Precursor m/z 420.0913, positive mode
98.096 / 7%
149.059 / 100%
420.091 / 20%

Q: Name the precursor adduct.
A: [M+H]+
Q: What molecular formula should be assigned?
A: C19H22BrN3O3
Q: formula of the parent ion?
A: C19H23BrN3O3+
Q: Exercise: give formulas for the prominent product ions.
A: 149.059 C9H9O2+, 98.096 C6H12N+
Q: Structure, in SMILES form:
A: Brc1cnc(OCC2CCCN(Cc3ccc4c(c3)OCCO4)C2)nc1
Q: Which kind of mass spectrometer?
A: Orbitrap ID-X
Q: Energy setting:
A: 20% (normalized)
